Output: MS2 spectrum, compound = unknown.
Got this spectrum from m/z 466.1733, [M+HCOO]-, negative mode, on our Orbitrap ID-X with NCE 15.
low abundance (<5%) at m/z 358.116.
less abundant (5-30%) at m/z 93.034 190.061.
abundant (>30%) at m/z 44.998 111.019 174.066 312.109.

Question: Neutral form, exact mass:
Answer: 421.1750
Question: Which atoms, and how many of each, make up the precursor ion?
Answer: C23H24N5O6-
Question: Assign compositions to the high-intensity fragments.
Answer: 312.109 C15H14N5O3-; 111.019 C4H3N2O2-; 93.034 C6H5O-; 44.998 CHO2-
Question: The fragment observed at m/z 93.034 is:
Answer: C6H5O-
Question: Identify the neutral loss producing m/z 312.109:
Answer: C8H10O3
Question: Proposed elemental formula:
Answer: C22H23N5O4
Question: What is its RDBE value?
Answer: 14
Question: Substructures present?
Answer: amide, carbamate, benzene ring
Question: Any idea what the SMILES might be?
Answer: O=C(NCC(=O)N1CC(n2cc(COc3ccccc3)nn2)C1)OCc1ccccc1
